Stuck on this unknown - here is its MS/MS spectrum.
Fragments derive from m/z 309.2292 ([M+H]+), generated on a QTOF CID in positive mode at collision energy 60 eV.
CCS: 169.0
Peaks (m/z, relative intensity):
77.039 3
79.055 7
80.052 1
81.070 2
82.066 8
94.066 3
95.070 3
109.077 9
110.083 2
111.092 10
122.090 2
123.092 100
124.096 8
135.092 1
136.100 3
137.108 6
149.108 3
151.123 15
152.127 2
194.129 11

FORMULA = C16H28N4O2
SMILES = Cc1nn(C)c(C)c1CCCNC(=O)NCCC1(O)CCC1
